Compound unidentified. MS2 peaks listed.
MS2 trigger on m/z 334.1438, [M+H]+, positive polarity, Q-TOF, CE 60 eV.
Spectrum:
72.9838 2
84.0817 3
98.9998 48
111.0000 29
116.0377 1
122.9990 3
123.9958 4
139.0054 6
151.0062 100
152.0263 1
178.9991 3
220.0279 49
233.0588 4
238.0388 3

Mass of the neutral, [M+H]+ basis: 334.1438 - 1.0073 = 333.1365 Da
Mass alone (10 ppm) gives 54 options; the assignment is C16H20ClN5O, error +2.7 ppm, RDBE 9.
Working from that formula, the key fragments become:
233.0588 C11H10ClN4+, loss of C5H11NO
220.0279 C10H7ClN3O+, loss of C6H14N2
111.0000 C6H4Cl+, loss of C10H17N5O
84.0817 C5H10N+, loss of C11H11ClN4O; tetrahydropyridinium (piperidine type)
Proposed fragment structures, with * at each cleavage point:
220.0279 *C(=O)c1nc(C)n(-c2ccc(Cl)cc2)n1
111.0000 *c1ccc(Cl)cc1
The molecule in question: 1-[1-(4-chlorophenyl)-5-methyl-1H-1,2,4-triazole-3-carbonyl]-N-methylpiperidin-4-amine (C16H20ClN5O), SMILES C1CN(C(=O)c2nc(C)n(-c3ccc(Cl)cc3)n2)CCC1NC.
